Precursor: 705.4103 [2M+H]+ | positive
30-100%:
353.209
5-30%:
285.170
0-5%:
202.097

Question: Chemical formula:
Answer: C19H24N6O
Question: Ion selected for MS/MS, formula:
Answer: C38H49N12O2+
Question: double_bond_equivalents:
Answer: 11
Question: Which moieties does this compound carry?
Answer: amide, pyridine, piperidine, imidazole, pyrazole
Question: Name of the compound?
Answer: 3-(1H-imidazol-1-yl)-1-[6-methyl-1-(propan-2-yl)-1H-pyrazolo[3,4-b]pyridine-4-carbonyl]piperidine
Question: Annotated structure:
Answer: Cc1cc(C(=O)N2CCCC(n3ccnc3)C2)c2cnn(C(C)C)c2n1
Question: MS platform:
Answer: Bruker timsTOF Pro 2
Question: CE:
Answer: 40 eV
Question: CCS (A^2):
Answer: 258.1
